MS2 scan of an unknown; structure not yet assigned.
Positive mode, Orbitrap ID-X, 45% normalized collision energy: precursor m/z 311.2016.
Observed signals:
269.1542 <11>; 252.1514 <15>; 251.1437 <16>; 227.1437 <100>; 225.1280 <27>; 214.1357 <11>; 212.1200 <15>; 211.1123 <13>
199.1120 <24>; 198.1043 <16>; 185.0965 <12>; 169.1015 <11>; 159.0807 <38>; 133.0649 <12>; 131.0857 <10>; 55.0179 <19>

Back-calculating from [M+H]+, 311.2016 - 1.0073 yields a neutral mass of 310.1943 Da.
11 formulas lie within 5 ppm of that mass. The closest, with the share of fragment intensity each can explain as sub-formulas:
C18H27FO3 -0.3 ppm, 12%
C13H28ClFN4O +2.4 ppm, 54%
C12H28FN4O2P +3.0 ppm, 74%
C21H26O2 +3.4 ppm, 100%
C11H24F2N6O2 +4.7 ppm, 31%
best_formula=C21H26O2 ppm_error=+3.4 rdbe=9
Formulas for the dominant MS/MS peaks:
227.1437 C16H19O+, loss of C5H8O
225.1280 C16H17O+, loss of C5H10O
199.1120 C14H15O+, loss of C7H12O
159.0807 C11H11O+, loss of C10H16O
55.0179 C3H3O+, loss of C18H24O
Fragment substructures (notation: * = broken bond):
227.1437 *CC1C2CCC3=CC(=O)CCC3=C2C=CC1(*)C
225.1280 *CC1C2CCC3=CC(=O)CCC3=C2C=CC1(*)C
55.0179 *CCC(*)=O
What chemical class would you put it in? Estrane steroids
The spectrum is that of Altrenogest, C21H26O2, SMILES C=CCC1(O)CCC2C3CCC4=CC(=O)CCC4=C3C=CC21C.
Exact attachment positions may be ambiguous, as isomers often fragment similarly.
